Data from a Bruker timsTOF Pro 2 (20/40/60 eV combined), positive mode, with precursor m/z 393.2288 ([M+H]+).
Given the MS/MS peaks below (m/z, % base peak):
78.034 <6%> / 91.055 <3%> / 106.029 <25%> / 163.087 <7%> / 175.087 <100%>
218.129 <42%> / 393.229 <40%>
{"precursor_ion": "C23H29N4O2+", "formula": "C23H28N4O2", "rdbe": "12", "groups": "amide; tertiary amine; benzene ring; pyridine", "smiles": "O=C(c1ccncc1)N1CCCN(CC(=O)N(Cc2ccccc2)C2CC2)CC1"}
